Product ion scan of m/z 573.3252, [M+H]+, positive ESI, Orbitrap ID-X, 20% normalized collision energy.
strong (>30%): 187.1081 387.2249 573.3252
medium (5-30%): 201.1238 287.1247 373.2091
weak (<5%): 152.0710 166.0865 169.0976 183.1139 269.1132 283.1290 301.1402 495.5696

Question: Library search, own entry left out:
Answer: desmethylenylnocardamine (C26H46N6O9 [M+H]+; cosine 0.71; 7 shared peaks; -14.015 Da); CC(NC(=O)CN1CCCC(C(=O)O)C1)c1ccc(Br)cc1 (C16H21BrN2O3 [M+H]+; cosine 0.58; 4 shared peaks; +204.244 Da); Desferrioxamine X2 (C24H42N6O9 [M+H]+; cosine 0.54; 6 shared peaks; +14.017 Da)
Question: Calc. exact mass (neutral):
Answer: 572.3170
Question: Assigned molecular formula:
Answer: C25H44N6O9
Question: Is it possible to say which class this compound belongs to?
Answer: Phenylpropanoids and polyketides > Macrolactams
Question: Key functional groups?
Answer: lactam
Question: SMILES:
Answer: O=C1CCC(=O)N(O)CCCCCNC(=O)CCC(=O)N(O)CCCCNC(=O)CCC(=O)N(O)CCCCN1
Question: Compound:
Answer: Desferrioxamine X1
Question: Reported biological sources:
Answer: Streptomyces olivaceus
